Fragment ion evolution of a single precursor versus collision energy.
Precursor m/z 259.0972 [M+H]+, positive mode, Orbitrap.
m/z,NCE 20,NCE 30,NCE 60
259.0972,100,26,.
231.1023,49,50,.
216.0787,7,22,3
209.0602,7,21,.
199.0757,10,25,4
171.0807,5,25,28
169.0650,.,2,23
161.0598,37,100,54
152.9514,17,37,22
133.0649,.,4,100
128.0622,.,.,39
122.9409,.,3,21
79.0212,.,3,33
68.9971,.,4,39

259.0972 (C15H15O4+) rules the low-energy spectrum, and 133.0649 (C9H9O+) rules the high-energy one.
{"fragments": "231.1023 C14H15O3+; 216.0787 C13H12O3+; 209.0602 C14H9O2+; 199.0757 C13H11O2+; 171.0807 C12H11O+; 169.0650 C12H9O+; 133.0649 C9H9O+", "formula": "C15H14O4", "smiles": "c1cc(OC)ccc1C=Cc1cc(OC)cc(=O)o1", "name": "Yangonin", "main_genus": "Piper"}
